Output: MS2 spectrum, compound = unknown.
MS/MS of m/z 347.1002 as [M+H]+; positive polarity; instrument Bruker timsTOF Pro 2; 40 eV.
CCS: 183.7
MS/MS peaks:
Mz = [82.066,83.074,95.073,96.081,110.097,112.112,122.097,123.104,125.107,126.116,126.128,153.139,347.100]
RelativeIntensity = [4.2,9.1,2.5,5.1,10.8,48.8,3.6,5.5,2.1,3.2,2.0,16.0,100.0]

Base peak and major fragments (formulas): 153.139 C9H17N2+; 126.116 C7H14N2+; 123.104 C8H13N+; 112.112 C7H14N+; 110.097 C7H12N+; 96.081 C6H10N+; 83.074 C5H9N+; 82.066 C5H8N+
Deduce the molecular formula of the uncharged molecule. C15H20ClFN2O2S
Please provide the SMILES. O=S(=O)(c1cc(F)cc(Cl)c1)N1CCC2(CCN(C)CC2)C1
